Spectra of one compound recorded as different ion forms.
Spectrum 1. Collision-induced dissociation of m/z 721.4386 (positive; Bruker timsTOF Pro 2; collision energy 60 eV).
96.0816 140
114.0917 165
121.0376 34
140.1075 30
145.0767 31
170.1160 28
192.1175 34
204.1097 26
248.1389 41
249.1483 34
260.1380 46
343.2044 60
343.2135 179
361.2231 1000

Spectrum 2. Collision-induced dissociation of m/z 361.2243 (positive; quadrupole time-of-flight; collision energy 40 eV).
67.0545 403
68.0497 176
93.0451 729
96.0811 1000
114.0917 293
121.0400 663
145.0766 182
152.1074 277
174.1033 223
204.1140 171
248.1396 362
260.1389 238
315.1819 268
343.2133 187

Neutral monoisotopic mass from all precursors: 360.2157 from 721.4386 as [2M+H]+; 360.2170 from 361.2243 as [M+H]+.
{"formula": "C19H28N4O3", "fragments": "from the [M+H]+ precursor, 248.1396 C13H18N3O2+, 121.0400 C6H5N2O+, 96.0811 C6H10N+, 93.0451 C5H5N2+, 67.0545 C5H7+", "smiles": "Cc1cnc(C(=O)N2CC(C)(C)OC3(CN(CC4(O)CCC4)C3)C2)cn1"}
